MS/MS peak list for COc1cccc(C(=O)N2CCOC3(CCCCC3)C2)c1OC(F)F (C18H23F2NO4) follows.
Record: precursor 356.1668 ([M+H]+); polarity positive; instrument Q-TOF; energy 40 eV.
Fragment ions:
72.0447 7 C3H6NO+
95.0863 39 C7H11+
104.0510 11
151.0396 65
153.0355 5
166.1237 16
177.0554 6
183.0460 9
186.1300 100
201.0370 39 C9H7F2O3+
224.0729 8
336.1617 11 C18H23FNO4+
